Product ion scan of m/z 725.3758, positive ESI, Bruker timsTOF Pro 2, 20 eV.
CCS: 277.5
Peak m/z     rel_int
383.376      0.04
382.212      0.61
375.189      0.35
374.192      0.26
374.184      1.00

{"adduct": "[2M+Na]+", "formula": "C21H25N3O2", "fragments": "374.184 C21H25N3NaO2+"}
